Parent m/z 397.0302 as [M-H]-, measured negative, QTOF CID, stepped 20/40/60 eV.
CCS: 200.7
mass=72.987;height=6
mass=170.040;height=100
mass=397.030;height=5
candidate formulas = C16H16Cl2N4O2S (+0.9 ppm), C11H6F3N10O2P (+2.5 ppm), C14H6F4N6O4 (-3.0 ppm); 254 CHNOPSFCl formulas within 10 ppm
formula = C16H16Cl2N4O2S
smiles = O=C(Nc1nnc(C2CCCO2)s1)NC1CC1c1c(Cl)cccc1Cl
